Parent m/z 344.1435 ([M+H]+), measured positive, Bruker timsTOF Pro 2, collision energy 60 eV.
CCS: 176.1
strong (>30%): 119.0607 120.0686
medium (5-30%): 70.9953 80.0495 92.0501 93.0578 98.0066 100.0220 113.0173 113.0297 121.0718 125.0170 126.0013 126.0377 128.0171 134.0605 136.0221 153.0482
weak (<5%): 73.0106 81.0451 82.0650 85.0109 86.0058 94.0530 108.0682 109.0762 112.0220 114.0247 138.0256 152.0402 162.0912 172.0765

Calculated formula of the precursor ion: C18H22N3O2S+
Key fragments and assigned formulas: 153.0482 C7H9N2S+; 136.0221 C7H6NS+; 134.0605 C8H8NO+; 125.0170 C5H5N2S+; 100.0220 C4H6NS+; 93.0578 C6H7N+; 92.0501 C6H6N+; 80.0495 C5H6N+
Interpret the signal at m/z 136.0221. C7H6NS+
Lost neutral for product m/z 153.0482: C11H13NO2
Which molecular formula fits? C18H21N3O2S
IHD? 10
Which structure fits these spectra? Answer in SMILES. CC(=O)N(c1nc(CN2c3ccccc3OCC2C)cs1)C1CC1
